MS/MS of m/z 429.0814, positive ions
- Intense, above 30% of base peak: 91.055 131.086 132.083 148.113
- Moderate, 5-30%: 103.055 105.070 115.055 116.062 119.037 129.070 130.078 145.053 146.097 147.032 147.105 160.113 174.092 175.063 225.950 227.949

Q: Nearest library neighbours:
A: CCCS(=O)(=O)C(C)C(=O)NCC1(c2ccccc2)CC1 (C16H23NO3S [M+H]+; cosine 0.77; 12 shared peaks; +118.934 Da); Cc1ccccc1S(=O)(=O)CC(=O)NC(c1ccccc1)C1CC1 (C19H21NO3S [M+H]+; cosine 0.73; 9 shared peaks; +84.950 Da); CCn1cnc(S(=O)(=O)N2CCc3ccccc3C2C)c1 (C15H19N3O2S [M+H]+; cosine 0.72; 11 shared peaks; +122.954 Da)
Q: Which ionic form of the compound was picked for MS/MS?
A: [M+H]+
Q: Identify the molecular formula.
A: C21H21BrN2O3
Q: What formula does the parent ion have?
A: C21H22BrN2O3+
Q: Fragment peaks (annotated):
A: 148.113 C10H14N+, 131.086 C10H11+, 130.078 C10H10+, 129.070 C10H9+, 91.055 C7H7+
Q: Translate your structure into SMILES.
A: O=C(COc1c(Br)cc(C#N)cc1OCC)NCC1(c2ccccc2)CC1
Q: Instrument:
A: Bruker timsTOF Pro 2
Q: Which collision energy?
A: 40 eV
Q: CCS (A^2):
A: 195.9
